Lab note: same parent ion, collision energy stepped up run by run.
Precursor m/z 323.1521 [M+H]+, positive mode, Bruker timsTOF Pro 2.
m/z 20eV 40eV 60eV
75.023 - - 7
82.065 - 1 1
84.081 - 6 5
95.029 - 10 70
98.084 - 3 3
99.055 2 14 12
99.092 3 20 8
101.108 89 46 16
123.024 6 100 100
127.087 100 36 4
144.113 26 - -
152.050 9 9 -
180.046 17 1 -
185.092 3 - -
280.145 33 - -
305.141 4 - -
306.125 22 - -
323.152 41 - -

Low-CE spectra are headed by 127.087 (C6H11N2O+); high-CE spectra are headed by 123.024 (C7H4FO+).
1. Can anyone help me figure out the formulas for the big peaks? 306.125 C15H17FN3O3+; 280.145 C14H19FN3O2+; 180.046 C9H7FNO2+; 144.113 C6H14N3O+; 127.087 C6H11N2O+; 123.024 C7H4FO+; 101.108 C5H13N2+; 99.092 C5H11N2+
2. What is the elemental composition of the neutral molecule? C15H19FN4O3
3. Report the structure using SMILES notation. NC(=O)N1CCCN(C(=O)CNC(=O)c2cccc(F)c2)CC1
